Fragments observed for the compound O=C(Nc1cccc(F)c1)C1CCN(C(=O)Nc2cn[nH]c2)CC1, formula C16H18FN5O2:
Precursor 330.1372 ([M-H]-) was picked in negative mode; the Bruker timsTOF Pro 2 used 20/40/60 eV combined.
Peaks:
|Product m/z|rel_int|
|:---|:---|
|90.0376|7|
|110.0383|7|
|110.0408|47|
|110.0486|6|
|221.1100|100|
CCS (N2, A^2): 186.0
